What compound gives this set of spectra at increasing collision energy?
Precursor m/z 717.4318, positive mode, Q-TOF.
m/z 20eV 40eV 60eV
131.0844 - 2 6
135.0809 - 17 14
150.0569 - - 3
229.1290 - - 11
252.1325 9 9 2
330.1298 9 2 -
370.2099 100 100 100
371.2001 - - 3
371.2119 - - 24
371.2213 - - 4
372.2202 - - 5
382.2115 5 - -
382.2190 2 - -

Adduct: [2M+Na]+
Fragments: 370.2099 C19H29N3NaO3+, 135.0809 C9H11O+
Formula: C19H29N3O3
Smiles: CCN1CC(CN(C)C(=O)NC(C)C2CCCO2)Oc2ccccc21
